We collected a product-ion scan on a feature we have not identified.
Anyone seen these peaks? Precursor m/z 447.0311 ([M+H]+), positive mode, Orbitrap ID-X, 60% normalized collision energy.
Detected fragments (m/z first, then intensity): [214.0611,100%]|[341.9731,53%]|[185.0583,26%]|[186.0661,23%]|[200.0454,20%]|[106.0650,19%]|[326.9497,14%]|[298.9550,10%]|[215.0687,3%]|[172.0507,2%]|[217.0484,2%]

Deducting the [M+H]+ adduct from the precursor gives 447.0311 - 1.0073 = 446.0238 Da.
The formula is C18H15IN4O2 (-0.3 ppm, RDBE 13).
Interpreting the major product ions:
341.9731 C11H9IN3O2+, loss of C7H7N
326.9497 C10H6IN3O2+, loss of C8H10N
215.0687 C11H9N3O2+, loss of C7H7IN
214.0611 C11H8N3O2+, loss of C7H8IN
186.0661 C10H8N3O+, loss of C8H8INO
185.0583 C10H7N3O+, loss of C8H9INO
106.0650 C7H8N+, loss of C11H8IN3O2
Possible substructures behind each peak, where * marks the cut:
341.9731 *n1c(=O)[nH]c2cnc3cc(I)c(OC)cc3c21
326.9497 *Oc1cc2c(cc1I)ncc1[nH]c(=O)n(*)c12
215.0687 *c1cc2ncc3[nH]c(=O)n(*)c3c2cc1OC
214.0611 *c1cc2ncc3[nH]c(=O)n(*)c3c2cc1OC
Hence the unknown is COc1cc2c(cc1I)ncc1[nH]c(=O)n(C(C)c3ccccn3)c12, corresponding to C18H15IN4O2.
